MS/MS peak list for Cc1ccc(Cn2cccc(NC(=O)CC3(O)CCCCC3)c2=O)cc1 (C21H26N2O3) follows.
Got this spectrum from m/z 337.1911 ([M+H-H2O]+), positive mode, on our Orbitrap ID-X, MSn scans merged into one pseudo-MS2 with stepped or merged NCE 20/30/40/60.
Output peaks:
mz,intensity,formula
51.0229,18,C4H3+
53.0386,4,C4H5+
55.0178,5,C3H3O+
65.0385,4,C5H5+
67.0542,4,C5H7+
77.0385,18,C6H5+
79.0542,21,C6H7+
91.0542,4,C7H7+
95.0491,18,C6H7O+
95.0854,5,C7H11+
103.0542,11,C8H7+
105.0698,100,C8H9+
123.0803,9,C8H11O+
215.1181,19,C13H15N2O+
